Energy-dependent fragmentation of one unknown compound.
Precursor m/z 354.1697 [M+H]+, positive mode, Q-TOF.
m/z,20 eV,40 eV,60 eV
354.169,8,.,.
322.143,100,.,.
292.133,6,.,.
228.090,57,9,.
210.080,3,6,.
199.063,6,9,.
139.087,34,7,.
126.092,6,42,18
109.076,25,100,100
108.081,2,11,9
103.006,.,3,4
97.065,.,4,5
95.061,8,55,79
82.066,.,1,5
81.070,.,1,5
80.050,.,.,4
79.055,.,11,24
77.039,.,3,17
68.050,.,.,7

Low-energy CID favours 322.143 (C15H21ClN5O+), whereas high-energy CID favours 109.076 (C6H9N2+).
fragments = 322.143 C15H21ClN5O+, 228.090 C10H15ClN3O+, 139.087 C7H11N2O+, 126.092 C7H12NO+, 109.076 C6H9N2+, 108.081 C7H10N+, 95.061 C5H7N2+, 79.055 C6H7+
formula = C16H24ClN5O2
smiles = COCn1ncc(C)c1CNC1CC(Cn2cc(Cl)cn2)CC1O
